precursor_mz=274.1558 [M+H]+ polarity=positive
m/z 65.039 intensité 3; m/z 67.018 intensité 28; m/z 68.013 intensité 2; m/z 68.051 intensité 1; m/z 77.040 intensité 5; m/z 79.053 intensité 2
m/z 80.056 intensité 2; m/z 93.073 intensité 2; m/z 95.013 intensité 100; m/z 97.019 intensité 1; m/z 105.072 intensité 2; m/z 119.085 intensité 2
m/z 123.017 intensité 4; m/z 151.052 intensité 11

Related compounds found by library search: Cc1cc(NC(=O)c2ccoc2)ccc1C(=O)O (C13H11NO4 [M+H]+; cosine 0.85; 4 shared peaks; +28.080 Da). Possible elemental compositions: C7H21ClFN7O (+1.9 ppm), C15H19N3O2 (+2.9 ppm), C10H20ClN7 (+6.0 ppm), C12H23N3O2S (-9.4 ppm); 13 CHNOPSFCl formulas within 10 ppm. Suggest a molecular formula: C15H19N3O2. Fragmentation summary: 151.052 C7H7N2O2+, 123.017 C5H3N2O2+, 77.040 C6H5+. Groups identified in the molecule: amide, pyrrolidine. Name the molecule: 6-(2,3,3a,4,7,7a-hexahydro-1H-isoindole-2-carbonyl)-2-ethyl-2,3-dihydropyridazin-3-one. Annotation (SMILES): C12CC=CCC1CN(C(=O)c1ccc(=O)n(CC)n1)C2. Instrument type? Bruker timsTOF Pro 2. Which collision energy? 60 eV. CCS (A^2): 164.8.
